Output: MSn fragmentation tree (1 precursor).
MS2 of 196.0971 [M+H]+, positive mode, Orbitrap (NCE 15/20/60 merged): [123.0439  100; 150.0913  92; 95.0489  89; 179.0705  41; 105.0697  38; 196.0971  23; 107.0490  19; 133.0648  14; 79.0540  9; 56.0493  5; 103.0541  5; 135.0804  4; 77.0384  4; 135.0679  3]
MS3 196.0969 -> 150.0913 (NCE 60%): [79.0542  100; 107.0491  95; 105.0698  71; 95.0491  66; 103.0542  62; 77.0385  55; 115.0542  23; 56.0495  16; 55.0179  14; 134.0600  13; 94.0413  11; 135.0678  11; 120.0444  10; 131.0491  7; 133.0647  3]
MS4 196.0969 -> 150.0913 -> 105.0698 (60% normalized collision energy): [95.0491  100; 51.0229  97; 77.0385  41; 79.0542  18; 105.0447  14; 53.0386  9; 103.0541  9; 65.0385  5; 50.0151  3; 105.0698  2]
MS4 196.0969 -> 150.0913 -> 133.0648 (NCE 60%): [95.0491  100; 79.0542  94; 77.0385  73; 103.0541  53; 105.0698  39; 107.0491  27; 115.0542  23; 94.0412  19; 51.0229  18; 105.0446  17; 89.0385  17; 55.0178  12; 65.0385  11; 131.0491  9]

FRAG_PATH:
C10H14NO3+ -(CH2O2)-> C9H12NO+ -(CH3NO)-> C8H9+
C10H14NO3+ -(CH2O2)-> C9H12NO+ -(H3N)-> C9H9O+
Write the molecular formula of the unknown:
C10H13NO3
What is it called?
Metyrosine
Output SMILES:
CC(N)(Cc1ccc(O)cc1)C(=O)O
